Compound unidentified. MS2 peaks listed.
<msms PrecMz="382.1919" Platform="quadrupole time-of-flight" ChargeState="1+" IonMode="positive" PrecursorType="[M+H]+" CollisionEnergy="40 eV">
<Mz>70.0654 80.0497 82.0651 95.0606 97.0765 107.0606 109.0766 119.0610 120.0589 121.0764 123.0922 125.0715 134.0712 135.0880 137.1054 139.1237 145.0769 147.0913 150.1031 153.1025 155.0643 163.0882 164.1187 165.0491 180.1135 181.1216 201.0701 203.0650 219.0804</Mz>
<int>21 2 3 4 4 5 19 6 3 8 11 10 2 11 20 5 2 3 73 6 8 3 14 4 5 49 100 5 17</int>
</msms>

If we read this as [M+H]+, the neutral should be 382.1919 - 1.0073 = 381.1846 Da.
60 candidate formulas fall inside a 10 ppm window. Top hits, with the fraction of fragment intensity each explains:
C13H26F2N7O2P -1.9 ppm, 91%
C17H27N5O3S +3.1 ppm, 94%
C14H25F2N5O5 +5.9 ppm, 93%
Highest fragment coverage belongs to C17H27N5O3S, which deviates by +3.1 ppm and has RDBE 7.
Main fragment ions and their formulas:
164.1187 C9H14N3+, loss of C8H14N2O3S
155.0643 C7H11N2S+, loss of C10H17N3O3
150.1031 C8H12N3+, loss of C9H16N2O3S
125.0715 C6H9N2O+, loss of C11H19N3O2S
123.0922 C7H11N2+, loss of C10H17N3O3S
121.0764 C7H9N2+, loss of C10H19N3O3S
119.0610 C7H7N2+, loss of C10H21N3O3S
109.0766 C6H9N2+, loss of C11H19N3O3S
70.0654 C4H8N+, loss of C13H20N4O3S
The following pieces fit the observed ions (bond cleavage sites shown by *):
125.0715 *OC(*)c1cnn(CC)c1
Hit: 4-[(3,5-diethyl-1-methyl-1H-pyrazol-4-yl)sulfonyl]-2-(1-ethyl-1H-pyrazol-4-yl)morpholine, C17H27N5O3S, CCc1nn(C)c(CC)c1S(=O)(=O)N1CCOC(c2cnn(CC)c2)C1
